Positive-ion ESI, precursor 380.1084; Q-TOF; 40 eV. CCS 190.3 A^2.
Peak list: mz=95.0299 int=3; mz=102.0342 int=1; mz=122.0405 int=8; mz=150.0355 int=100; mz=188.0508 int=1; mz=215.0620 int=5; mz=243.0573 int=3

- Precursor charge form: [M+H]+
- From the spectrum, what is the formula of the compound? C17H18FN3O4S
- Identify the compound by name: N,N-diethyl-1-[(5-fluoro-1,3-benzoxazol-2-yl)methyl]-6-oxo-1,6-dihydropyridine-3-sulfonamide
- Structure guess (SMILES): c1cc(S(=O)(=O)N(CC)CC)cn(Cc2nc3cc(F)ccc3o2)c1=O
